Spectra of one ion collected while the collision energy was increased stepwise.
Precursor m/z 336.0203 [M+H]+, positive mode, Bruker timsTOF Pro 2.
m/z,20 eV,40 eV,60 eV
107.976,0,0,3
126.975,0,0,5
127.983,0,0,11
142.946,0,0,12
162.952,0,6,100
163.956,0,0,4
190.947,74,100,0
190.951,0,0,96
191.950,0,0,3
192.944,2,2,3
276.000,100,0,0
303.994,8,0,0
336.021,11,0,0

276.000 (C11H9Cl2FNO2+) is most intense at low collision energy but is overtaken by 162.952 (C6H2Cl2F+) at high collision energy.
Question: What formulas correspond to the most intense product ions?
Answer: 276.000 C11H9Cl2FNO2+; 190.947 C7H2Cl2FO+; 162.952 C6H2Cl2F+; 127.983 C6H2ClF+
Question: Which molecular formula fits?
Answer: C13H12Cl2FNO4
Question: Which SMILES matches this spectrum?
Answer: COC(=O)C1CC(O)CN1C(=O)c1cc(F)c(Cl)cc1Cl
